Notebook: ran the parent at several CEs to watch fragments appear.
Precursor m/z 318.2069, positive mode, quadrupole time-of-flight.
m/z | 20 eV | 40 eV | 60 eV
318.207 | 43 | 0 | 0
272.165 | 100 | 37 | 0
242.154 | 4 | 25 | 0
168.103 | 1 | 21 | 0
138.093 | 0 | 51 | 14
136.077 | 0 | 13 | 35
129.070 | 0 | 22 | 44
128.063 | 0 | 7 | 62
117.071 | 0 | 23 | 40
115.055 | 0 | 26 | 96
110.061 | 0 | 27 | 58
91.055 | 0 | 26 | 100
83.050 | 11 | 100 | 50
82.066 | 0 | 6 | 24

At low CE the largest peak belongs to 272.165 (C17H22NO2+); by high CE, 91.055 (C7H7+) is largest.
ADDUCT	[M+H]+
FORMULA	C19H27NO3
SMILES	CCOCC1(C(=O)N2CCC(c3ccccc3)C(CO)C2)CC1
